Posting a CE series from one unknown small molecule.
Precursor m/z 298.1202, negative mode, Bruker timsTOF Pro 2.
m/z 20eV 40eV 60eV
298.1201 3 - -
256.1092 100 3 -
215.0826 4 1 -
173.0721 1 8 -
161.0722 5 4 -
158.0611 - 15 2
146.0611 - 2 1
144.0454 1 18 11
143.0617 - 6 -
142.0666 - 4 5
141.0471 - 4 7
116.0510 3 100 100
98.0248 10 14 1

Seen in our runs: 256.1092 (C14H14N3O2-) tops the low-energy scan, 116.0510 (C8H6N-) tops the high-energy scan.
{"adduct": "[M-H]-", "formula": "C16H17N3O3", "smiles": "CC(=O)N1c2ccccc2CC1C(=O)NCc1cc(C)no1"}
